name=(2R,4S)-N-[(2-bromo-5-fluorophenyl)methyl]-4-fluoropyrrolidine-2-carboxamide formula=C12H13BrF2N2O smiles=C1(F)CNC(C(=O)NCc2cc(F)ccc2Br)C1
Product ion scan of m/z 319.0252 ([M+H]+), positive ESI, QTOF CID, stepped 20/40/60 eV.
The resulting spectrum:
TALL, over 30%: 88.056 [C4H7FN+], 186.955 [C7H5BrF+], 319.025 [C12H14BrF2N2O+]
MEDIUM, 5 to 30%: 68.050 [C4H6N+], 203.982 [C7H8BrFN+]
SHORT, up to 5%: 108.037 [C7H5F+]
CCS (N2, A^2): 163.8
